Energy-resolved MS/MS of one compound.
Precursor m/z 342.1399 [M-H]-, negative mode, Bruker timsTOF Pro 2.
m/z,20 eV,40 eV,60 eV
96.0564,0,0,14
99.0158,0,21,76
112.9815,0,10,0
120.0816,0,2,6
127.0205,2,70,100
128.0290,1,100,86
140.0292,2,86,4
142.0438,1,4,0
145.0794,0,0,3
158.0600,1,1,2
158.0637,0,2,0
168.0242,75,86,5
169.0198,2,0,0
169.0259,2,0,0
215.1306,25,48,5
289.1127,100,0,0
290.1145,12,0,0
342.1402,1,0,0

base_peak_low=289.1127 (C14H17N4OS-); base_peak_high=127.0205 (C9H3O-)
Fragments: 289.1127 C14H17N4OS-; 168.0242 C6H6N3OS-; 140.0292 C5H6N3S-; 128.0290 C4H6N3S-; 127.0205 C9H3O-; 96.0564 C4H6N3-
Formula: C17H21N5OS
Smiles: CCc1nnc(SCC(=O)N(CCC#N)c2cc(C)cc(C)c2)[nH]1
Name: N-(2-cyanoethyl)-N-(3,5-dimethylphenyl)-2-[(5-ethyl-4H-1,2,4-triazol-3-yl)sulfanyl]acetamide
